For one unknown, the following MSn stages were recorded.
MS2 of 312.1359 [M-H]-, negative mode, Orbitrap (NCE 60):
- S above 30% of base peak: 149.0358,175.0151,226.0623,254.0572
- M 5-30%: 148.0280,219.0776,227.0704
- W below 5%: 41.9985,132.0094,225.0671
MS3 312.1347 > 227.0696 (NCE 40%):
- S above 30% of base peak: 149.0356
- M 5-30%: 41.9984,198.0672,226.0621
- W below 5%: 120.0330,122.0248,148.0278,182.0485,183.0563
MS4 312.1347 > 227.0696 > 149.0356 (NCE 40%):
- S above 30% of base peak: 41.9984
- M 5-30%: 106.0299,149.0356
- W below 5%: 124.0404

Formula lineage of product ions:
C17H18N3O3- -(C5H9O)-> C12H9N3O2-
1. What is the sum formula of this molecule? C17H19N3O3
2. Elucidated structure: c1(NC(=O)C(C)C)ccc(NC(=O)c2cccnc2)cc1OC
